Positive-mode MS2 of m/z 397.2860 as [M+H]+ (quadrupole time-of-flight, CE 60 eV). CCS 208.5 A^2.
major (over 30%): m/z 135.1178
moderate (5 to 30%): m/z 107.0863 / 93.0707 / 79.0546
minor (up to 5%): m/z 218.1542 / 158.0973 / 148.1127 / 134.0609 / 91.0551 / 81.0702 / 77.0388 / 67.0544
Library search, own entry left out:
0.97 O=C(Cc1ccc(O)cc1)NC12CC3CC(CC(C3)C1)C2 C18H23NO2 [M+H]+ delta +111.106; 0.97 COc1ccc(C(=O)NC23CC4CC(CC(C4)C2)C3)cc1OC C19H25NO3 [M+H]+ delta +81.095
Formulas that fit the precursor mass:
C24H41ClO2 (-2.0 ppm), C25H36N2O2 (+2.6 ppm), C22H40N2O2S (-5.9 ppm); 34 CHNOPSFCl formulas within 10 ppm
Which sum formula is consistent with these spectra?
C25H36N2O2
Unsaturation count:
9
Assigned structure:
Cc1cccc(C(C)C)c1NC(=O)CCCNC(=O)C12CC3CC(CC(C3)C1)C2
Name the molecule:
4-[(adamantan-1-yl)formamido]-N-[2-methyl-6-(propan-2-yl)phenyl]butanamide
